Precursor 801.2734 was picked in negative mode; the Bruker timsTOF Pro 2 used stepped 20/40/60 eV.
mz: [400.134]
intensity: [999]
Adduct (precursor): [2M-H]-. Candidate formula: C20H23N3O4S.
